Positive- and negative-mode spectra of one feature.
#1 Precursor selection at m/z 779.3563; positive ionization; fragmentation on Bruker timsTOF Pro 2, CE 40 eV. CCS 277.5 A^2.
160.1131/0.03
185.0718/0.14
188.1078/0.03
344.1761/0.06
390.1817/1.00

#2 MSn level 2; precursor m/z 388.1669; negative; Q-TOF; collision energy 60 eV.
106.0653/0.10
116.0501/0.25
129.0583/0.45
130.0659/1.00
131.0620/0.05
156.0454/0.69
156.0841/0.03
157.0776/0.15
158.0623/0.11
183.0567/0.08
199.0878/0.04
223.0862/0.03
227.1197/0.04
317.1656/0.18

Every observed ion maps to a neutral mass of 389.1745 from 779.3563 as [2M+H]+, 389.1742 from 388.1669 as [M-H]-.
Write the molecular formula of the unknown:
C23H23N3O3
Which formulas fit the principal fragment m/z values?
from the [2M+H]+ precursor, 390.1817 C23H24N3O3+, 344.1761 C22H22N3O+, 185.0718 C11H9N2O+, 160.1131 C11H14N+
Which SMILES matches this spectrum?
Cc1ccccc1-n1cc(C(=O)N2CCC(C(=O)O)(c3ccccc3)CC2)cn1
